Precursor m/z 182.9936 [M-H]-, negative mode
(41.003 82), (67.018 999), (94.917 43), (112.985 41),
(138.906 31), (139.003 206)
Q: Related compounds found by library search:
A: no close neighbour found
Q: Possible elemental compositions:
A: C7H4O6 (+0.5 ppm), C5H6F2O3S (+1.7 ppm), C5H4ClF3N2 (-3.4 ppm), C8H8OS2 (-4.2 ppm)
Q: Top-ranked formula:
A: C7H4O6
Q: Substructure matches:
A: carboxylic acid
Q: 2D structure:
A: O=C(O)c1cc(=O)cc(C(=O)O)o1
Q: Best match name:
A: Chelidonic acid
Q: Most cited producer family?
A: Papaveraceae
Q: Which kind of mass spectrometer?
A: Orbitrap ID-X
Q: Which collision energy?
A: 20% (normalized)
